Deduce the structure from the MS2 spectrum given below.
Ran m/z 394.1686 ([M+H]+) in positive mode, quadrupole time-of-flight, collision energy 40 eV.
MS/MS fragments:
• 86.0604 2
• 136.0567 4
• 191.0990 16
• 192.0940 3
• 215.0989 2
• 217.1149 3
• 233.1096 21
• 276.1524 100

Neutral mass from [M+H]+: 394.1686 - 1.0073 = 393.1613 Da.
The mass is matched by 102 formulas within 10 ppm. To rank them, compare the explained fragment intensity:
C18H21F2N5O3 +0.2 ppm, 100%
C13H27N7O3S2 -0.9 ppm, 100%
C19H25FN3O3P -1.1 ppm, 100%
C21H20FN5O2 +3.1 ppm, 100%
Candidates C21H20FN5O2 and C18H21F2N5O3 explain the spectrum equally; C21H20FN5O2 is correct (+3.1 ppm, RDBE 14).
Here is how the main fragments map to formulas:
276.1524 C15H19FN3O+, loss of C6H2N2O
233.1096 C13H14FN2O+, loss of C8H7N3O
191.0990 C11H12FN2+, loss of C10H9N3O2
Bond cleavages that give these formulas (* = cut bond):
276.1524 *N1CCOCC1c1c(C)nn(-c2ccccc2F)c1C
233.1096 *OCC(*)c1c(C)nn(-c2ccccc2F)c1C
191.0990 *c1c(C)nn(-c2ccccc2F)c1C
Answer: 5-{3-[1-(2-fluorophenyl)-3,5-dimethyl-1H-pyrazol-4-yl]morpholine-4-carbonyl}-1H-pyrrole-2-carbonitrile; C21H20FN5O2; Cc1nn(-c2ccccc2F)c(C)c1C1COCCN1C(=O)c1ccc(C#N)[nH]1
